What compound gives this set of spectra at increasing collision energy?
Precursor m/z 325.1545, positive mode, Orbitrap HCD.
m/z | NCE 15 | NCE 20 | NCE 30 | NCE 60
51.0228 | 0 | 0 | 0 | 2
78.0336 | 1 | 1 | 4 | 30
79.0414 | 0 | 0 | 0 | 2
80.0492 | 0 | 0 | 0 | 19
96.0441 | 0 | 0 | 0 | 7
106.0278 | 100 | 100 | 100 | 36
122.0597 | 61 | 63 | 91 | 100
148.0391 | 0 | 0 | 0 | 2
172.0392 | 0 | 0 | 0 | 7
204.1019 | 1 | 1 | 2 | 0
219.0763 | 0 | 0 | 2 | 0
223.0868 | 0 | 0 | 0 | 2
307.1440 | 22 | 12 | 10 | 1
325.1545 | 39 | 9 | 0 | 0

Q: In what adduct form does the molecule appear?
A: [M+H]+
Q: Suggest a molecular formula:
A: C19H20N2O3
Q: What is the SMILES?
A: C1(=O)N(CCCC)c2ccccc2C1(O)CC(=O)c1cccnc1
